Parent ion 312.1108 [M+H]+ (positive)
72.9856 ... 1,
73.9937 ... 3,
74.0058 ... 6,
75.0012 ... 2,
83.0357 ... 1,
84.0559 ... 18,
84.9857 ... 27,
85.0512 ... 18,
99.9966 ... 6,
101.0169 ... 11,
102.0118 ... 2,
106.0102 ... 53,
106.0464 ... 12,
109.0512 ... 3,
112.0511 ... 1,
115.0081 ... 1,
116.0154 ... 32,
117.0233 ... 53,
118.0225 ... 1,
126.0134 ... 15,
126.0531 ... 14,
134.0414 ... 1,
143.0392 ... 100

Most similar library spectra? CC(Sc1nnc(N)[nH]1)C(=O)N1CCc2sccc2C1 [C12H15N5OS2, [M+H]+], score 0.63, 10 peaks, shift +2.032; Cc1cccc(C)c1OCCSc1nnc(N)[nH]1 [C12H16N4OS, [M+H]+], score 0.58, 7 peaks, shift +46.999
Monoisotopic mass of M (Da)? 311.1028
What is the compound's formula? C10H16F3N5OS
Precursor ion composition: C10H17F3N5OS+
Assign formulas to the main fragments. 126.0531 C4H7F3N+, 117.0233 C2H5N4S+, 116.0154 C4H6NOS+, 106.0102 C3H2F2NO+, 85.0512 C2H5N4+
Report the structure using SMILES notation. CC(Sc1nnc(N)n1C(C)C)C(=O)NCC(F)(F)F
Annotated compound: 2-{[5-amino-4-(propan-2-yl)-4H-1,2,4-triazol-3-yl]sulfanyl}-N-(2,2,2-trifluoroethyl)propanamide
Instrument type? Bruker timsTOF Pro 2
CE: 60 eV
Collision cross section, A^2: 166.1
